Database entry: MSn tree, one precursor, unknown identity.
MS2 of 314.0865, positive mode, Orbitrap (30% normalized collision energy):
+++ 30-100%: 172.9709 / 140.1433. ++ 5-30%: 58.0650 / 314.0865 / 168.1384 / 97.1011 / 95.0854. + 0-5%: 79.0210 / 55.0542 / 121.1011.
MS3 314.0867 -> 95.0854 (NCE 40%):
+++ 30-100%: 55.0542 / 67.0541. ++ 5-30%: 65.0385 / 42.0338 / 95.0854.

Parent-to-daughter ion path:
C13H21BrN3O+ -(C6H10BrN3O)-> C7H11+
Q: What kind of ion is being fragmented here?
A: [M+H]+
Q: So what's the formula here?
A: C13H20BrN3O
Q: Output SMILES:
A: CC(C(=O)NCCC1CCCC1)n1cc(Br)cn1
